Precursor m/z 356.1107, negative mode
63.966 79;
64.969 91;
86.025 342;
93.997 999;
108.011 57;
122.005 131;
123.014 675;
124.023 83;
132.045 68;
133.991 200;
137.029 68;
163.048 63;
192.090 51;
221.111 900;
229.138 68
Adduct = [M-H]-
Formula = C15H23N3O3S2
Smiles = c1sccc1CN(C(=O)CS(=O)(=O)NC)C1CC12CCNCC2
Instrument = Bruker timsTOF Pro 2
Collision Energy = 40 eV
Ccs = 182.8
